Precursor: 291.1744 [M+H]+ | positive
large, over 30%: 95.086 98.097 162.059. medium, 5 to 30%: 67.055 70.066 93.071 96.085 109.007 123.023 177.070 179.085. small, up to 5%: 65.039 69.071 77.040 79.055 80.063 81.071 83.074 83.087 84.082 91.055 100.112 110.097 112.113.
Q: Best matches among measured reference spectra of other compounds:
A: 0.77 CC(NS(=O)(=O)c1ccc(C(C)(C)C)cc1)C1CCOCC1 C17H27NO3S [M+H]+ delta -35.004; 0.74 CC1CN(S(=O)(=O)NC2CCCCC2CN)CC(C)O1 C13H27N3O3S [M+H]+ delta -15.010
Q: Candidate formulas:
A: C13H23F5O (+0.7 ppm), C13H26N2O3S (+2.4 ppm), C14H27O4P (+8.4 ppm); 13 CHNOPSFCl formulas within 10 ppm
Q: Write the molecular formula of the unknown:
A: C13H26N2O3S
Q: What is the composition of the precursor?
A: C13H27N2O3S+
Q: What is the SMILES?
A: OCC1(C)CCCC1NS(=O)(=O)N1CCCCCC1
Q: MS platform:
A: Bruker timsTOF Pro 2
Q: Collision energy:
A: 40 eV
Q: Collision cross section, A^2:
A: 163.5
